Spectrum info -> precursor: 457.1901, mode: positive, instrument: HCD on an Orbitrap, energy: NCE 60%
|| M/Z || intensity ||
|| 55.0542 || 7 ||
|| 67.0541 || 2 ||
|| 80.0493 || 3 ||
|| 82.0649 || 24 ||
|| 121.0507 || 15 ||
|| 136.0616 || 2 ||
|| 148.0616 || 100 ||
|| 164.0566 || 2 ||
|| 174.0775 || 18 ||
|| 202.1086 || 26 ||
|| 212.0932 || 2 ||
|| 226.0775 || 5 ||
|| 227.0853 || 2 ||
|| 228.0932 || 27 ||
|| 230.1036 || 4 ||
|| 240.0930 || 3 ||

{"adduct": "[M+H]+", "formula": "C24H21FN8O", "groups": "amide; aniline nitrogen; benzene ring; piperidine; imidazole; aryl fluoride", "smiles": "O=C(Nc1ccc2nc(-c3cccc(F)c3)[nH]c2c1)C1CCN(c2ccc3nncn3n2)CC1"}
